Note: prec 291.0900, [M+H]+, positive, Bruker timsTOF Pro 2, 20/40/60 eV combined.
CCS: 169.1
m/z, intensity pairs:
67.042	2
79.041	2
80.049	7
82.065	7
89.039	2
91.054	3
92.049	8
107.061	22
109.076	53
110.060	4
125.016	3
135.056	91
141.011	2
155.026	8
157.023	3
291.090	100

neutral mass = 290.0822
precursor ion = C15H16ClN2O2+
fragments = 135.056 C7H7N2O+; 109.076 C6H9N2+; 107.061 C6H7N2+
diagnostic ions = 125.016 = chlorobenzyl, 91.054 = benzyl/tropylium
formula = C15H15ClN2O2
groups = amide, methoxy, benzene ring, pyridine, aryl chloride
smiles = COc1cc(Cl)cc(CC(=O)Nc2cnccc2C)c1
